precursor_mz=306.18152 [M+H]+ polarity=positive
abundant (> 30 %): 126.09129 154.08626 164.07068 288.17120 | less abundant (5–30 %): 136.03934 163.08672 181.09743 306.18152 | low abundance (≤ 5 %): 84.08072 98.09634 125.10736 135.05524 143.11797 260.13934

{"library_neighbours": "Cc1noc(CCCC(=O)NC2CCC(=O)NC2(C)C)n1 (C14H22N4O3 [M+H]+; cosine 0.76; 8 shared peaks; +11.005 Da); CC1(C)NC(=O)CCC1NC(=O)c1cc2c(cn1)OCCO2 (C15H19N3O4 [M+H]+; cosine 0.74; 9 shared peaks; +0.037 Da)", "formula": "C16H23N3O3", "diagnostic_ions": "84.08072 = tetrahydropyridinium (piperidine type)", "smiles": "CCOc1cccc(CC(=O)NC2CCC(=O)NC2(C)C)n1", "instrument": "Orbitrap ID-X", "collision_energy": "NCE 30%"}
